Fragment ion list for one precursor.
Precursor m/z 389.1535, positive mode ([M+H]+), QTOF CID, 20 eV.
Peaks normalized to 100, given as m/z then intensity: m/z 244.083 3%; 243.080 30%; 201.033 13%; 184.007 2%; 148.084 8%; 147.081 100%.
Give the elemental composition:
C20H24N2O4S
Please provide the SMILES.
CC(C)NS(=O)(=O)c1cccc(C(=O)NC2CCCc3c(O)cccc32)c1
